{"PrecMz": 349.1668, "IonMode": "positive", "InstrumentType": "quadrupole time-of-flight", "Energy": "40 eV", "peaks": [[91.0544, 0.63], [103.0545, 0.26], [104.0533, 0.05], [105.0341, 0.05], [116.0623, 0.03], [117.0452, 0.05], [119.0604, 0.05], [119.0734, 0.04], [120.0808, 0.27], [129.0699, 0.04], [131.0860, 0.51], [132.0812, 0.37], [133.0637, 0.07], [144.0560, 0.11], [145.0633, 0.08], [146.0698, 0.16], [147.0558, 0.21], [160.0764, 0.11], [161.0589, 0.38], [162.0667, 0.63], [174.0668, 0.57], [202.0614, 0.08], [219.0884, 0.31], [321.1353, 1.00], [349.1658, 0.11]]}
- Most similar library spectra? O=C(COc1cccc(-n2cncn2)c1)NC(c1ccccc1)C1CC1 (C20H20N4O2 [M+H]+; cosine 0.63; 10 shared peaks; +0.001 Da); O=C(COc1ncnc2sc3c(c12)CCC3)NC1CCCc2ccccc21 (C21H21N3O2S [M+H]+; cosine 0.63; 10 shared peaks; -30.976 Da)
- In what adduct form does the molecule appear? [M+H]+
- Possible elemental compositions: C12H22ClFN8O (+1.8 ppm), C20H20N4O2 (+2.6 ppm), C14H22F2N4O4 (-4.0 ppm), C12H25ClN8S (-4.6 ppm), C14H25ClN4O4 (+8.9 ppm); 60 CHNOPSFCl formulas within 10 ppm
- what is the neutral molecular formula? C20H20N4O2
- What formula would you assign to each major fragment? 321.1353 C18H17N4O2+; 174.0668 C9H8N3O+; 162.0667 C8H8N3O+; 131.0860 C10H11+; 91.0544 C7H7+
- Count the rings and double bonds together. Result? 13
- Suggested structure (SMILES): O=C(COc1cccc(-n2cncn2)c1)NC1(c2ccccc2)CCC1
